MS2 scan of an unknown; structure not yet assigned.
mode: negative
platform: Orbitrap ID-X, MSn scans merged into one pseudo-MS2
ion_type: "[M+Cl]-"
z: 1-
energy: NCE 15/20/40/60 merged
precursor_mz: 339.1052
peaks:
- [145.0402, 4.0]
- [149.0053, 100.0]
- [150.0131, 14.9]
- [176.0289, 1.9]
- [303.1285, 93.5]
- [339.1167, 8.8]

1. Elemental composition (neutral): C15H20N4OS
2. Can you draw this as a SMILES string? c1cc2sc(NC3CCN(C4CCOCC4)C3)nc2cn1
